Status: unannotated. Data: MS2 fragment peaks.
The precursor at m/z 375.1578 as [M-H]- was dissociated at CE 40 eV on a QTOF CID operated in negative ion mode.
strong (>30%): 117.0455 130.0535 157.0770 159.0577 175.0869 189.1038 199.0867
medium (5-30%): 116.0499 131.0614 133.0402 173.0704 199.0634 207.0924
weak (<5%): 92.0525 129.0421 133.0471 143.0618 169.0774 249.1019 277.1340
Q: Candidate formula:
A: C20H20N6O2
Q: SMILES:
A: Cc1ccccc1-c1nnn(CC(=O)N2c3ccccc3NC(=O)C2(C)C)n1
Q: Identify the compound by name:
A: 3,3-dimethyl-4-{2-[5-(2-methylphenyl)-2H-1,2,3,4-tetrazol-2-yl]acetyl}-1,2,3,4-tetrahydroquinoxalin-2-one
